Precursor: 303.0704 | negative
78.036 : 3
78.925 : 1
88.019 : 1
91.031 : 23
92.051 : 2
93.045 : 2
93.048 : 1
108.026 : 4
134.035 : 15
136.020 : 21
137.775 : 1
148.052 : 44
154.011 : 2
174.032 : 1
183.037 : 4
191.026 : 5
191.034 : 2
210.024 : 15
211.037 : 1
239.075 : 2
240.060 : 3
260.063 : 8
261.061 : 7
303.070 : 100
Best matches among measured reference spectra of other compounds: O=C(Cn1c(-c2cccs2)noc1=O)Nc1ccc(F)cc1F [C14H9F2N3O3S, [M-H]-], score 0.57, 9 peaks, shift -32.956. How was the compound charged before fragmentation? [M-H]-. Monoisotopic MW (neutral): 304.0772. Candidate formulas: C16H14ClFN2O (-0.6 ppm), C14H10F2N4O2 (+1.6 ppm), C11H23Cl2O3P (+4.9 ppm), C13H20O4S2 (-8.6 ppm), C16H13FO5 (+9.8 ppm); 61 CHNOPSFCl formulas within 10 ppm. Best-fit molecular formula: C14H10F2N4O2. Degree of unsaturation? 11. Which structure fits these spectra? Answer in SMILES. O=C(Cn1nc2ccccn2c1=O)Nc1cc(F)ccc1F. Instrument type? Bruker timsTOF Pro 2. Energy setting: 20/40/60 eV combined. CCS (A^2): 166.7.
